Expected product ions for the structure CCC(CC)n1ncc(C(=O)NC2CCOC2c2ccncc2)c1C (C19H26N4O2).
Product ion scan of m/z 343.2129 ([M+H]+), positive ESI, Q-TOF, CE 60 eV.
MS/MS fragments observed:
77.0390:30 C6H5+;79.0422:240 C5H5N+;80.0499:206 C5H6N+;91.0549:83
93.0704:31;103.0548:95 C8H7+;105.0578:36 C7H7N+;107.0372:22
107.0499:21 C7H7O+;109.0401:223 C5H5N2O+;118.0656:75 C8H8N+;120.0812:280 C8H10N+
121.0653:52 C8H9O+;130.0656:112 C9H8N+;131.0499:58 C9H7O+;133.0527:156
146.0606:200 C9H8NO+;148.0761:1000 C9H10NO+
